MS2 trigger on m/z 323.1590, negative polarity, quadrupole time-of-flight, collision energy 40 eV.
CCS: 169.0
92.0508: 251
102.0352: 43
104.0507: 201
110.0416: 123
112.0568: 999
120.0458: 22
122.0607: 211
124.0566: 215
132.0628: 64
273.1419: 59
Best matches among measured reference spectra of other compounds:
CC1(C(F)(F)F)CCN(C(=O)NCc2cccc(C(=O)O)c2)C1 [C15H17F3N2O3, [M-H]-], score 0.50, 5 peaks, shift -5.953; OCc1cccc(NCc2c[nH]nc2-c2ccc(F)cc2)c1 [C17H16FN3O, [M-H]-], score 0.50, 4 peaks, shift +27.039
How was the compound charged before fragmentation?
[M-H]-
Neutral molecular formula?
C14H23F3N2O3
Major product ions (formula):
273.1419 C13H19F2N2O2-, 132.0628 C6H8F2N-, 122.0607 C7H8NO-, 104.0507 C7H6N-, 102.0352 C7H4N-, 92.0508 C6H6N-
Note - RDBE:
3
Substructures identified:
alcohol; urea; piperidine; trifluoromethyl
Connectivity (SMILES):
C(=O)(NC1CCOC1CC)N1CCC(C(F)(F)F)C(CO)C1
